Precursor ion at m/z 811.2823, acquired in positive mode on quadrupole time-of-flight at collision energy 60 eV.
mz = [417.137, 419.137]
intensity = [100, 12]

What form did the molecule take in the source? [2M+Na]+
Formula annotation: C21H22N4O2S
